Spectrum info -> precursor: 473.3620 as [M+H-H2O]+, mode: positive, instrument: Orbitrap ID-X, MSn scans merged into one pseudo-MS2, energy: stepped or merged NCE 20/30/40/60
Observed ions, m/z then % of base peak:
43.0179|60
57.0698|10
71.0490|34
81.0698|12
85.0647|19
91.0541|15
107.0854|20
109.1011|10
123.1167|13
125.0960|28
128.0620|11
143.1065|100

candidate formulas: C30H50O5 (-1.1 ppm), C31H51FOS (+1.7 ppm), C23H47FN6O4 (+2.1 ppm), C31H54S2 (-2.9 ppm), C31H46N4O (-3.8 ppm); 19 CHNOPSFCl formulas within 5 ppm
formula: C30H50O5
np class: Terpenoids; Triterpenoids; Cycloartane triterpenoids
name: Cycloastragenol
smiles: CC(C)(O)C1CCC(C)(C2C(O)CC3(C)C4CC(O)C5C(C)(C)C(O)CCC56CC46CCC23C)O1
